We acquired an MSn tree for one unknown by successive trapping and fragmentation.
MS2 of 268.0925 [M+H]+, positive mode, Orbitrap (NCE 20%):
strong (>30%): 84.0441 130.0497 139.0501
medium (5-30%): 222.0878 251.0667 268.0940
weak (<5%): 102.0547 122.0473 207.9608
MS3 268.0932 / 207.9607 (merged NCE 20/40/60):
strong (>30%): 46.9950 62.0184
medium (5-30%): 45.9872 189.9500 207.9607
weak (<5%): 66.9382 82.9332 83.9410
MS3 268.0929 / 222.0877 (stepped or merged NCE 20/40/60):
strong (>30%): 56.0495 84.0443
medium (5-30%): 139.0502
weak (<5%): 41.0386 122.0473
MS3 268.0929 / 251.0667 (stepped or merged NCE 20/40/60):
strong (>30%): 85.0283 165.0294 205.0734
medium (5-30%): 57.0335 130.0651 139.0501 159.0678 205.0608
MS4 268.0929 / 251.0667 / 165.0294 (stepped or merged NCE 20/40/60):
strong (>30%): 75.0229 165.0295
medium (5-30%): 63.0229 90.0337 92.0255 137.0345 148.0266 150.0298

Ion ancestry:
C11H14N3O5+, minus CH2O2 gives C10H12N3O3+
C11H14N3O5+, minus H3N gives C11H11N2O5+, minus C4H6O2 gives C7H5N2O3+
Q: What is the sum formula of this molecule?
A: C11H13N3O5
Q: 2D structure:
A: NC(CCC(=O)Nc1ccc([N+](=O)[O-])cc1)C(=O)O
